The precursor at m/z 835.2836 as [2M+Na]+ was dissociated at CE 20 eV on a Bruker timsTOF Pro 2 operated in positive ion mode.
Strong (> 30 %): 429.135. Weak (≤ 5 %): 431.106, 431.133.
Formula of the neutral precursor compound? C22H22N4O2S
